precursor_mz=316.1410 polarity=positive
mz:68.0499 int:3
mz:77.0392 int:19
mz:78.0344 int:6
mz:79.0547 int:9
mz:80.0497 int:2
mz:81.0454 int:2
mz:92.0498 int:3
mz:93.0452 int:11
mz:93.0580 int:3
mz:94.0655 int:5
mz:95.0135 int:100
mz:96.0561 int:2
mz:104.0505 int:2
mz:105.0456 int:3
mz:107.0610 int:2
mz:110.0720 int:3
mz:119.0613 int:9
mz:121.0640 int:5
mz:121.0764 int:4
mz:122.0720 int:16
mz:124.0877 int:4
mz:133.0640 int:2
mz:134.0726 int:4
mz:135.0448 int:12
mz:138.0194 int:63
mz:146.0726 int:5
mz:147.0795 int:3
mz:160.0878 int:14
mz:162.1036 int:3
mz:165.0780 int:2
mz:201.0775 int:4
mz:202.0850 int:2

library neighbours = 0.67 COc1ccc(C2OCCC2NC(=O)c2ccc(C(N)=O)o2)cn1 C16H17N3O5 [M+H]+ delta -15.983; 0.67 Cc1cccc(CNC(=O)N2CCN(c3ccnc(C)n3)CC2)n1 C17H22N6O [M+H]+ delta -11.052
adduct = [M+H]+
formula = C15H17N5O3
name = N2-[(4,5-dicyclopropyl-4H-1,2,4-triazol-3-yl)methyl]furan-2,5-dicarboxamide
smiles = NC(=O)c1ccc(C(=O)NCc2nnc(C3CC3)n2C2CC2)o1
instrument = Bruker timsTOF Pro 2
collision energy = 60 eV
ccs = 176.3
